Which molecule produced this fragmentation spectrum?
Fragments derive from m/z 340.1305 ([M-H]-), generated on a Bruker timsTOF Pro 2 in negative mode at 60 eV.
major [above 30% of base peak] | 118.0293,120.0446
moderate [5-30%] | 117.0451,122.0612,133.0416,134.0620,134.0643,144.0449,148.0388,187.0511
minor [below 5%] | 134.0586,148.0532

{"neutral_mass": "341.1376", "precursor_ion": "C18H18N3O4-", "fragments": "122.0612 C7H8NO-; 120.0446 C7H6NO-; 118.0293 C7H4NO-", "formula": "C18H19N3O4", "rdbe": "11", "groups": "amide; lactam; benzene ring; pyridine", "smiles": "Cc1cc(C)c(CNC(=O)CN2C(=O)COc3ccccc32)c(=O)[nH]1"}
